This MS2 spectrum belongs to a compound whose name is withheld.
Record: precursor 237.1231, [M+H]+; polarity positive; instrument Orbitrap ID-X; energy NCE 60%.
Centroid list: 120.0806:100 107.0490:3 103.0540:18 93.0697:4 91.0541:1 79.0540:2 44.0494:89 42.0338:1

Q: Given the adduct [M+H]+, what is the neutral mass? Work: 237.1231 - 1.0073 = 236.1158 Da.
With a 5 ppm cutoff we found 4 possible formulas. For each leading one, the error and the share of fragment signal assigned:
C10H18F2N2S -0.2 ppm, 44%
C12H16N2O3 -1.1 ppm, 100%
C7H17ClN6O +2.5 ppm, 41%
C6H17N6O2P +3.2 ppm, 100%
Result: C12H16N2O3 (-1.1 ppm, RDBE 6). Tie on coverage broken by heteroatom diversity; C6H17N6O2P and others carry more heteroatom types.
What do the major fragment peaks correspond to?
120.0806 C8H10N+, loss of C4H7NO3; phenylalanine immonium
103.0540 C8H7+, loss of C4H10N2O3
93.0697 C7H9+, loss of C5H8N2O3
44.0494 C2H6N+, loss of C10H11NO3
What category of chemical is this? Carboxylic acids and derivatives / Amino acids, peptides, and analogues
On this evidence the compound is Ala-phe (C12H16N2O3), SMILES CC(N)C(=O)NC(Cc1ccccc1)C(=O)O.
